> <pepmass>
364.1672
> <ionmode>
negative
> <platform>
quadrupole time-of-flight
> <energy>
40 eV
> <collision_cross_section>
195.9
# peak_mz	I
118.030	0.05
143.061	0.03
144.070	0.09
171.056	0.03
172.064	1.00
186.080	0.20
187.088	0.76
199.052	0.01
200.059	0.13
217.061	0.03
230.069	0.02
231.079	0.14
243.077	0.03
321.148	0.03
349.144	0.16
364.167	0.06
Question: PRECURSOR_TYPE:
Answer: [M-H]-
Question: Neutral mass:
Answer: 365.1739
Question: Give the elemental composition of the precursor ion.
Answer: C21H22N3O3-
Question: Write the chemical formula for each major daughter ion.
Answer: 349.144 C20H19N3O3-; 231.079 C12H11N2O3-; 200.059 C11H8N2O2-; 187.088 C11H11N2O-; 186.080 C11H10N2O-; 172.064 C10H8N2O-; 144.070 C9H8N2-; 143.061 C9H7N2-
Question: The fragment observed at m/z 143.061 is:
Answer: C9H7N2-
Question: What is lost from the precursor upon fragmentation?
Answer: CH3 (a methyl radical) to 349.144
Question: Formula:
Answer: C21H23N3O3
Question: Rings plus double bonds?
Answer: 12
Question: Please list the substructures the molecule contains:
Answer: ester, methoxy, benzene ring, pyridine, imidazole
Question: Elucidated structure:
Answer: COc1cccc(-c2nc(C(=O)OCCCc3cccc(C)n3)c(C)[nH]2)c1
